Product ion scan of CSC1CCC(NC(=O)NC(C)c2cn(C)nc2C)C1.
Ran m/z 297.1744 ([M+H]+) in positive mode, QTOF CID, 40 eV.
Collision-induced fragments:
minor [≤ 5 %]: 70.029 [C3H4NO+] 82.066 [C5H8N+] 127.087 [C6H11N2O+] | intermediate [5–30 %]: 97.076 [C5H9N2+] 166.098 [C8H12N3O+] | dominant [> 30 %]: 123.092 [C7H11N2+]
